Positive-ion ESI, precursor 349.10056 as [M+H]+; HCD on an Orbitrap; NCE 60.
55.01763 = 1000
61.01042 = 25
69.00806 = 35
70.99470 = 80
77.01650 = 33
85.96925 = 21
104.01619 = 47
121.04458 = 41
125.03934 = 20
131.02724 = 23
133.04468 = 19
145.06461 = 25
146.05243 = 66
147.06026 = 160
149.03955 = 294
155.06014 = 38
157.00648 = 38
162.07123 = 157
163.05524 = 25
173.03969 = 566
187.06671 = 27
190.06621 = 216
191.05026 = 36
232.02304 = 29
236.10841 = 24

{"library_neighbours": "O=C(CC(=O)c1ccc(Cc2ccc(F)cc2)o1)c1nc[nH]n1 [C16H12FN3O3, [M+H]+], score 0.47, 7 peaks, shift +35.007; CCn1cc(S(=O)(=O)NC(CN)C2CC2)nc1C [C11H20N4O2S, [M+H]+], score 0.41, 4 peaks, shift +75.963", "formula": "C17H17FN2O3S", "precursor_ion": "C17H18FN2O3S+", "smiles": "CCOC(=O)C1=C(C)N=C2SCCC(=O)N2C1c1cccc(F)c1"}
